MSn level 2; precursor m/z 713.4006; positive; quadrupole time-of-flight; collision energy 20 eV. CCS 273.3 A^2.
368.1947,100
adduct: [2M+Na]+
formula: C19H27N3O3
fragments: 368.1947 C19H27N3NaO3+
